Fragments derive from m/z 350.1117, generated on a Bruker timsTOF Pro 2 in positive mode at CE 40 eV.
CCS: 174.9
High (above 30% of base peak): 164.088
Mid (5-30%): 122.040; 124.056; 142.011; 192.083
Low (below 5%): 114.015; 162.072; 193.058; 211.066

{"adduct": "[M+H]+", "formula": "C17H14F3N3O2", "groups": "amide; lactam; benzene ring; pyridine; aryl fluoride", "smiles": "O=C(NC1CCCN(c2ccccc2F)C1=O)c1ncc(F)cc1F", "name": "3,5-difluoro-N-[1-(2-fluorophenyl)-2-oxopiperidin-3-yl]pyridine-2-carboxamide"}
